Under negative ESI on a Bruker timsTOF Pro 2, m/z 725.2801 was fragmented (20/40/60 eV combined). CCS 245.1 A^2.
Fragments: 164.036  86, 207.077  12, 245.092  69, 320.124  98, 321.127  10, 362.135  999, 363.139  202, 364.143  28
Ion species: [2M-H]-. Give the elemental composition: C17H21N3O6. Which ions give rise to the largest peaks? 362.135 C17H20N3O6-, 320.124 C15H18N3O5-, 245.092 C13H13N2O3-, 164.036 C8H6NO3-. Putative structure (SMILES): CC(=O)N(CC(=O)O)CC1CN(C(=O)c2cccc(C(N)=O)c2)CCO1.
